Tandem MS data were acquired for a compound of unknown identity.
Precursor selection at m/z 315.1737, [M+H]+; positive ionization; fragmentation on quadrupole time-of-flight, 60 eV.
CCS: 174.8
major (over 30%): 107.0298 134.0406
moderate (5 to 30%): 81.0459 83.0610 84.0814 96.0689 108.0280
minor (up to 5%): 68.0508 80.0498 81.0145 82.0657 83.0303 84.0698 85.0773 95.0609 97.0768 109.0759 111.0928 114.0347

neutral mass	314.1655
precursor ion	C16H20FN6+
formula	C16H19FN6
groups	tertiary amine; nitrile; benzene ring; pyrrolidine; aryl fluoride
smiles	CN(C)C1CN(Cc2cccc(C#N)c2F)CC1n1ccnn1
